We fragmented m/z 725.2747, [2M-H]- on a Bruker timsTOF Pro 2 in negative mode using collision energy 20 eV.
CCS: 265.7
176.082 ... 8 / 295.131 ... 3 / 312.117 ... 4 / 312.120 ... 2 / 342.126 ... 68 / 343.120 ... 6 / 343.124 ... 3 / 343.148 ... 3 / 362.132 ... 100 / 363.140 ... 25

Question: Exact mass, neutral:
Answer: 363.1394
Question: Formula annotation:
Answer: C18H19F2N3O3
Question: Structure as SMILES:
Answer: CC1Cc2c(C(=O)NC3(c4c(F)cccc4F)COC3)n[nH]c2C(C)O1
